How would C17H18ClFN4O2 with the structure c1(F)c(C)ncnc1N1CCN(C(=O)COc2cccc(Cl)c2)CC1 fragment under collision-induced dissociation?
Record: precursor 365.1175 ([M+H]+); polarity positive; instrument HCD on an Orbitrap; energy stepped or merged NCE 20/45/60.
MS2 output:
+++ 30-100% at m/z 140.0615 [C6H7FN3+],365.1165 [C17H19ClFN4O2+].
++ 5-30% at m/z 126.0584,128.0615 [C5H7FN3+],152.0614 [C7H7FN3+],153.0692,154.0770 [C7H9FN3+],195.1035 [C9H12FN4+].
